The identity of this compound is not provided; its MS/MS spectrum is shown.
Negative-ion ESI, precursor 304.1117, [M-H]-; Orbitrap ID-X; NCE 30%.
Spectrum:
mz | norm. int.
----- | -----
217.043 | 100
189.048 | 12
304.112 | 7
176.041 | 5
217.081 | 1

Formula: C15H19N3O2S
Groups: amide, thioether, benzene ring, morpholine, imidazole
Smiles: Cc1ccc2[nH]c(SCC(=O)N3CCOCC3)nc2c1C
